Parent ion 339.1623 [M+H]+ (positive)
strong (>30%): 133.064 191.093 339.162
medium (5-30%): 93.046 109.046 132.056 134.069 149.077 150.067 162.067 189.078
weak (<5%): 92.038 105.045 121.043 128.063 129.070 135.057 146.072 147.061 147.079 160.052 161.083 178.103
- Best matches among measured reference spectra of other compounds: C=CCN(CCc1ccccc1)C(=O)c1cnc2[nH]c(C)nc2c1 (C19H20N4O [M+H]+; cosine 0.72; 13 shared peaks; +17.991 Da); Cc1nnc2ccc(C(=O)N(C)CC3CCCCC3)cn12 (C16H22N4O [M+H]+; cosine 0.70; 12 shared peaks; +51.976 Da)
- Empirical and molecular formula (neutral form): C19H19FN4O
- Major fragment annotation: 191.093 C9H11N4O+; 189.078 C9H9N4O+; 178.103 C11H13FN+; 162.067 C8H8N3O+; 160.052 C8H6N3O+; 149.077 C10H10F+; 109.046 C7H6F+
- Notable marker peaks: 109.046 = fluorobenzyl
- Can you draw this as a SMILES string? Cc1nc2cc(C(=O)N(C)C(c3ccc(F)cc3)C3CC3)cnc2[nH]1
- MS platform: Bruker timsTOF Pro 2
- Which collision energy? stepped 20/40/60 eV
- CCS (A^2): 185.2
